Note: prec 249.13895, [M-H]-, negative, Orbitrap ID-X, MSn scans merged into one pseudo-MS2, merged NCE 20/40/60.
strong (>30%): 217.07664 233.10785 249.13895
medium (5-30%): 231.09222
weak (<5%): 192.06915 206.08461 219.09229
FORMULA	C17H18N2
CLASS	Benzimidazoles / Phenylbenzimidazoles
SMILES	CC(C)(C)c1ccc(-c2nc3ccccc3[nH]2)cc1
